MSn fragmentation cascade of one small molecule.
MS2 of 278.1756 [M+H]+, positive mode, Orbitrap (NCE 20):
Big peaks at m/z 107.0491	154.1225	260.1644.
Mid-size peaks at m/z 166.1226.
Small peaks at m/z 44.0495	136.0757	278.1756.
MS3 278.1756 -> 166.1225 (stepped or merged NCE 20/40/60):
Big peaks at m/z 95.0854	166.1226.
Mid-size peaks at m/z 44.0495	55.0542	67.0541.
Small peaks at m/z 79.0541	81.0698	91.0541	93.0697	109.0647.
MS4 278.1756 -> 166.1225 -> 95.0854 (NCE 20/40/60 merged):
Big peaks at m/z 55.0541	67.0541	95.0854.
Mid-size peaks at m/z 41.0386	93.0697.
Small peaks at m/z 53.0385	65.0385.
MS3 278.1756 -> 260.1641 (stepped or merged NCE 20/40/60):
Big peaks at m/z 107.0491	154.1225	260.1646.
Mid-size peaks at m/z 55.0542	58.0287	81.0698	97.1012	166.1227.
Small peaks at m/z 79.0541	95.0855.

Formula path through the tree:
C16H24NO3+ -(C6H8O2)-> C10H16NO+ -(C3H5NO)-> C7H11+
C16H24NO3+ -(H2O)-> C16H22NO2+
Formula	C16H23NO3
Smiles	CN(Cc1ccc(O)cc1)C(=O)CC1(O)CCCCC1
